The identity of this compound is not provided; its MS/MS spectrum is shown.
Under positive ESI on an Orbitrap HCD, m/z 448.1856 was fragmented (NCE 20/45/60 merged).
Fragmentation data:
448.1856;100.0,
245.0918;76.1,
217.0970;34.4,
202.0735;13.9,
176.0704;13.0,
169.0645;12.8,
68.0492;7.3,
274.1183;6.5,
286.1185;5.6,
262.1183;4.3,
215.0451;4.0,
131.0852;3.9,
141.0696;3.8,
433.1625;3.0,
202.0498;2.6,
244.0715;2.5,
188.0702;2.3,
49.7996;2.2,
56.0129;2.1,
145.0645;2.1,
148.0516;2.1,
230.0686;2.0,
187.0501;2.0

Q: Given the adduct [M+H]+, what is the neutral mass? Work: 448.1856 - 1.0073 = 447.1783 Da.
5 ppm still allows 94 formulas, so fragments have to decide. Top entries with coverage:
C19H26N7O4P -0.1 ppm, 99%
C20H26ClN7O3 -0.5 ppm, 99%
C25H25N3O5 -2.5 ppm, 99%
Tied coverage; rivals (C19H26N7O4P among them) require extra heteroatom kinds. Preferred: C25H25N3O5, -2.5 ppm, RDBE 15.
Top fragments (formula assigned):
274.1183 C14H16N3O3+, loss of C11H10O2
245.0918 C13H13N2O3+, loss of C12H13NO2
217.0970 C12H13N2O2+, loss of C13H13NO3
202.0735 C11H10N2O2+, loss of C14H16NO3
176.0704 C10H10NO2+, loss of C15H16N2O3
169.0645 C12H9O+, loss of C13H17N3O4
68.0492 C4H6N+, loss of C21H20N2O5
ID: COc1ccc(OC)c(-c2cc(C(=O)N3CCC4(CC3)OC(=O)c3ccccc34)n(C)n2)c1  FORMULA: C25H25N3O5
